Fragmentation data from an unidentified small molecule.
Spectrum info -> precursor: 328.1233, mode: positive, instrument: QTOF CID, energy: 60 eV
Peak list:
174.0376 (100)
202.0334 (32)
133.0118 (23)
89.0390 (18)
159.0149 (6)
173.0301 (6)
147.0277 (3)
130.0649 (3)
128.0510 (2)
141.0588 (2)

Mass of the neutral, [M+H]+ basis: 328.1233 - 1.0073 = 327.1160 Da
Formula: C16H17N5OS, +2.0 ppm, RDBE 11 (one of 50 candidates at 10 ppm).
Candidate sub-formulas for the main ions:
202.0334 C11H8NOS+, loss of C5H10N4
174.0376 C10H8NS+, loss of C6H10N4O
173.0301 C10H7NS+, loss of C6H11N4O
159.0149 C9H5NS+, loss of C7H13N4O
89.0390 C7H5+, loss of C9H13N5OS
Fragment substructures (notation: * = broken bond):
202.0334 *C(=O)c1ccc(-c2csc(C)n2)cc1
174.0376 *c1ccc(-c2csc(C)n2)cc1
173.0301 *c1ccc(-c2csc(C)n2)cc1
159.0149 *c1ccc(-c2csc(*)n2)cc1
The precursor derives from 4-(2-methyl-1,3-thiazol-4-yl)-N-[3-(1H-1,2,4-triazol-1-yl)propyl]benzamide (C16H17N5OS), SMILES Cc1nc(-c2ccc(C(=O)NCCCn3cncn3)cc2)cs1.
